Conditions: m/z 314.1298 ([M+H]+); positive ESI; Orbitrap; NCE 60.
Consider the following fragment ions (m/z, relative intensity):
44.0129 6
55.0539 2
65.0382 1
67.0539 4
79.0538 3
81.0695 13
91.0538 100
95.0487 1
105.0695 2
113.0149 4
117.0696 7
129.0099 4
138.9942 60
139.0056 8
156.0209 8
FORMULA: C19H20ClNO
SMILES: O=C(NCC1(c2ccccc2)CCCC1)c1ccc(Cl)cc1
